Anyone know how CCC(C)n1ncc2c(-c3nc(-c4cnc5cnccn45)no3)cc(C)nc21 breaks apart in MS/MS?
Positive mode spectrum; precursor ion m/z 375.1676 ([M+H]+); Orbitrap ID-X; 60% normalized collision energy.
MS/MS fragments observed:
STRONG (above 30% of base peak): [161.045]
MEDIUM (5-30%): [132.055, 145.051, 319.105, 97.039]
WEAK (below 5%): [160.050, 106.040, 188.118, 84.081, 134.071, 124.050, 160.062]
